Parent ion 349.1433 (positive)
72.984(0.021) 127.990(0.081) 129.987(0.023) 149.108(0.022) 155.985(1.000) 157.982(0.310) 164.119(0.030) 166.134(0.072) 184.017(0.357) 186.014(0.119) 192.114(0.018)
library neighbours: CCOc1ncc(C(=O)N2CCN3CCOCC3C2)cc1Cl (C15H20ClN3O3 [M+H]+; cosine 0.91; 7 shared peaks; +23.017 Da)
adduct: [M+H]+
neutral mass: 348.1353
candidate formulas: C17H21ClN4O2 (+2.1 ppm), C19H21FO5 (-3.7 ppm), C9H26Cl2N8S (-5.2 ppm), C14H25ClN4O2S (-7.6 ppm); 83 CHNOPSFCl formulas within 10 ppm
formula: C17H21ClN4O2
fragments: 184.017 C8H7ClNO2+; 166.134 C9H16N3+; 155.985 C6H3ClNO2+; 127.990 C5H3ClNO+
smiles: CCOc1ncc(C(=O)N2CCCC(c3cc(C)[nH]n3)C2)cc1Cl
instrument: Bruker timsTOF Pro 2
collision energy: 40 eV
ccs: 187.7
